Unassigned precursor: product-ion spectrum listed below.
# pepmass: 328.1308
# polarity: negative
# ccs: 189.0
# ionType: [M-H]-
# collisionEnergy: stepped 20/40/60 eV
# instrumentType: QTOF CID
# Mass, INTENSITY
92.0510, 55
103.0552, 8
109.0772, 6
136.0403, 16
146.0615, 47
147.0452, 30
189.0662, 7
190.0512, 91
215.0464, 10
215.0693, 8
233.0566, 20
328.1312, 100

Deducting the [M-H]- adduct from the precursor gives 328.1308 + 1.0073 = 329.1381 Da.
Searched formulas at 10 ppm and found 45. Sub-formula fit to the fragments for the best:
C10H19N9O2S -0.5 ppm, 97%
C17H19N3O4 +1.6 ppm, 100%
C10H16FN9O3 +6.3 ppm, 100%
Result: C17H19N3O4 (+1.6 ppm, RDBE 10). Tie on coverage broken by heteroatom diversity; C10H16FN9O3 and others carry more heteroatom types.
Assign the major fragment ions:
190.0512 C10H8NO3-, loss of C7H10N2O
189.0662 C10H9N2O2-, loss of C7H9NO2
147.0452 C9H7O2-, loss of C8H11N3O2
146.0615 C9H8NO-, loss of C8H10N2O3
136.0403 C7H6NO2-, loss of C10H12N2O2
109.0772 C6H9N2-, loss of C11H9NO4
92.0510 C6H6N-, loss of C11H12N2O4
So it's C1CCC(c2noc(CCC(=O)Nc3ccc(C(=O)O)cc3)n2)C1, which fits C17H19N3O4.
